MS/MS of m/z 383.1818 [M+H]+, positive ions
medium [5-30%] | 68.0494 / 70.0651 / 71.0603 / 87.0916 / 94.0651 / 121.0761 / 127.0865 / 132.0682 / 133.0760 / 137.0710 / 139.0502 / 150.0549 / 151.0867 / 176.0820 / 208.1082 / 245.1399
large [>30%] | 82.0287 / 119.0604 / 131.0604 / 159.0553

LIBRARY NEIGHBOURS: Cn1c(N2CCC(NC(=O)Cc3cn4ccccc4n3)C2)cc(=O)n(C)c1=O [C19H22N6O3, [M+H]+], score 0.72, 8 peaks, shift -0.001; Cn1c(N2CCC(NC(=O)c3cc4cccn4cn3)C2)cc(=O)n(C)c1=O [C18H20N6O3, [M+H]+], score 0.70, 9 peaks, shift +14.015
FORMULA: C19H22N6O3
PRECURSOR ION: C19H23N6O3+
SMILES: Cn1c(N2CCC(NC(=O)Cn3cnc4ccccc43)C2)cc(=O)n(C)c1=O
INSTRUMENT: Orbitrap ID-X
COLLISION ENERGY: NCE 60%
